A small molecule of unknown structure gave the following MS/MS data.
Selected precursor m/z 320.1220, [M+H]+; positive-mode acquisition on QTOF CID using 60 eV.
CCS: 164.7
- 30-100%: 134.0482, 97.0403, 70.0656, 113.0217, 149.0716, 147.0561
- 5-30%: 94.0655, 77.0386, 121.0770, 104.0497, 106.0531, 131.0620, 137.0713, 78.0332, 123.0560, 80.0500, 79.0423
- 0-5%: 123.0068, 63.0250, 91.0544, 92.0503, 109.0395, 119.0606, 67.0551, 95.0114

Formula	C13H16F3N3O3
Smiles	COC(CC(=O)N1CCCC1c1ccc(O)nn1)C(F)(F)F
